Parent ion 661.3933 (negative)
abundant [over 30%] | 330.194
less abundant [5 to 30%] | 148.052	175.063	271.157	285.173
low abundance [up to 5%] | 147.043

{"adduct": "[2M-H]-", "formula": "C17H25N5O2", "rdbe": "8", "smiles": "NC(=O)CN(CCC1CCCCC1)Cc1cc(=O)n2nccc2[nH]1", "instrument": "Bruker timsTOF Pro 2", "collision_energy": "60 eV", "ccs": "257.7"}
